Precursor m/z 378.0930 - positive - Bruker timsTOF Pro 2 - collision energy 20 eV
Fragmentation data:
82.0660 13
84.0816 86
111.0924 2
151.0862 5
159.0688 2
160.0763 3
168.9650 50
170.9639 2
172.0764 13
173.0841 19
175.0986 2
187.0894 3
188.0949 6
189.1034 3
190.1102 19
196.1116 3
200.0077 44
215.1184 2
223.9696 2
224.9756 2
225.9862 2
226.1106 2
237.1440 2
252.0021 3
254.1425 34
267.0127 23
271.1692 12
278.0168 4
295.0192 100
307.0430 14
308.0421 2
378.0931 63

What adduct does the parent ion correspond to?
[M+H]+
neutral_monoisotopic_mass:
377.0851
Assign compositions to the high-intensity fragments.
295.0192 C11H12BrN4O+; 168.9650 C7H6Br+; 84.0816 C5H10N+
Formula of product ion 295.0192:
C11H12BrN4O+
Empirical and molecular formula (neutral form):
C16H20BrN5O
Canonical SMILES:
CN(Cc1ccccc1Br)C(=O)c1cn(C2CCNCC2)nn1
